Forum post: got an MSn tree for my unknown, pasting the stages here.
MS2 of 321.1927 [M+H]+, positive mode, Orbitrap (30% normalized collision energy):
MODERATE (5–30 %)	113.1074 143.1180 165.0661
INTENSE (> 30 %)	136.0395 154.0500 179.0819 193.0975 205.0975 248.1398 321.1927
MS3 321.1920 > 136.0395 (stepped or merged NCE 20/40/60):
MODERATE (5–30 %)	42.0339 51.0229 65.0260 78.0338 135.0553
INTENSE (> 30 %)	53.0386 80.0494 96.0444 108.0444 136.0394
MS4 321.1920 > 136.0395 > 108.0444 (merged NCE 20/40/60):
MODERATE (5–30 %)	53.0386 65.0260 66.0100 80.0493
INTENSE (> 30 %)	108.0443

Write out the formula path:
C16H25N4O3+ -(C9H19N3O)-> C7H6NO2+ -(CO)-> C6H6NO+
- Which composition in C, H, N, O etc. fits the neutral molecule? C16H24N4O3
- Give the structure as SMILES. CCNC(=O)CN1CCCN(C(=O)c2cccn(C)c2=O)CC1
- Identity: N-ethyl-2-[4-(1-methyl-2-oxo-1,2-dihydropyridine-3-carbonyl)-1,4-diazepan-1-yl]acetamide
